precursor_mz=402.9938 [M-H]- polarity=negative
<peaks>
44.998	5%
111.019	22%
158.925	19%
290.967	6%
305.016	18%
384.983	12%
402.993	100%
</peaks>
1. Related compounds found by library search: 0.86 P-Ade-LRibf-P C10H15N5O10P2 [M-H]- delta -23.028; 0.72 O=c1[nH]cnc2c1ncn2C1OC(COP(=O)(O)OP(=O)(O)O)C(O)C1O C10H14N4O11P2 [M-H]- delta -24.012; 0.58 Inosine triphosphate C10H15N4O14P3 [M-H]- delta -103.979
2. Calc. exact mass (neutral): 404.0022
3. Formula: C9H14N2O12P2
4. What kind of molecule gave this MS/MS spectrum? Pyrimidine ribonucleotides
5. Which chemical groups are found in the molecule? alcohol; phosphate; pyrimidine
6. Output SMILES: [nH]1c(=O)ccn(C2OC(COP(=O)(O)OP(=O)(O)O)C(O)C2O)c1=O
7. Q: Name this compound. UDP
8. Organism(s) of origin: Homo sapiens, Escherichia coli, Caenorhabditis elegans
9. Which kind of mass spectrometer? Orbitrap ID-X
10. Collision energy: NCE 20%
